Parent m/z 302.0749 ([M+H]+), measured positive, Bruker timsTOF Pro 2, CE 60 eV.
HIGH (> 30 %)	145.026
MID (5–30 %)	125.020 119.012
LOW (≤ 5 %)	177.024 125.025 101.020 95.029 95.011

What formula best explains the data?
C12H10F3N3O3
Tentative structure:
CC(NC(=O)Cc1cc(F)c(F)cc1F)c1noc(O)n1
